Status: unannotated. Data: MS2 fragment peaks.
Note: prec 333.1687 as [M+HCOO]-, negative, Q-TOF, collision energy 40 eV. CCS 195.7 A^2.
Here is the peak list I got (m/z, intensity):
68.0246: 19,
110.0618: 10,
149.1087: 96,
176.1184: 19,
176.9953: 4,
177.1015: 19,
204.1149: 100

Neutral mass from [M+HCOO]-: 333.1687 - 44.9982 = 288.1705 Da.
15 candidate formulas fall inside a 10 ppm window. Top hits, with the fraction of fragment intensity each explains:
C11H21FN6O2 -1.8 ppm, 99%
C14H20N6O +2.2 ppm, 99%
C11H24N6OS -9.5 ppm, 63%
Equal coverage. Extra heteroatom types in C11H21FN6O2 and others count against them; C14H20N6O stands (+2.2 ppm, RDBE 8).
Working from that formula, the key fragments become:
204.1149 C11H14N3O-, loss of C4H7N3O2
177.1015 C10H13N2O-, loss of C5H8N4O2
176.1184 C10H14N3-, loss of C5H7N3O3
149.1087 C9H13N2-, loss of C6H8N4O3
68.0246 C2H2N3-, loss of C13H19N3O3
Candidate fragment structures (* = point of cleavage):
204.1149 *C1(O)CCN(c2ccnc(C(C)C)n2)C1
176.1184 *CCN(C*)c1ccnc(C(C)C)n1
68.0246 *n1ccnn1
The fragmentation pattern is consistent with c1cnnn1CC1(O)CCN(c2ccnc(C(C)C)n2)C1, formula C14H20N6O.
